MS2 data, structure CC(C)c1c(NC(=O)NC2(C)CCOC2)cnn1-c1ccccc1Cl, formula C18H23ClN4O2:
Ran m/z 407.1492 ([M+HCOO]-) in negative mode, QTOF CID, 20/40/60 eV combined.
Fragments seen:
361.143	100
234.081	21
207.070	7
171.093	2
164.015	26
